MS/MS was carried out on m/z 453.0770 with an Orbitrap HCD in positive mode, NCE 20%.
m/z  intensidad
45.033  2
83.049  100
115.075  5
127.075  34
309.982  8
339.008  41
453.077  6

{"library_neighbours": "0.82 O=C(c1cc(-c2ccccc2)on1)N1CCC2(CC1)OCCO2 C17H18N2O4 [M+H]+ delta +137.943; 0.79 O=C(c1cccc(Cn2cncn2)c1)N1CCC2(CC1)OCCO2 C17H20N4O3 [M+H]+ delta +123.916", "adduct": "[M+H]+", "candidate_formulas": "C14H14FN10O3PS (+1.0 ppm), C13H20Cl2F6N2O4 (-1.6 ppm), C17H19F3N2O5S2 (+2.2 ppm), C20H10F6N4O2 (-2.4 ppm), C16H22Cl2F4N2O2S (-4.0 ppm); 196 CHNOPSFCl formulas within 5 ppm", "formula": "C17H19F3N2O5S2", "class": "Organoheterocyclic compounds / Azaspirodecane derivatives", "smiles": "Cc1sc(C)c(S(=O)(=O)N2CCC3(CC2)OCCO3)c1-c1cc(C(F)(F)F)on1"}
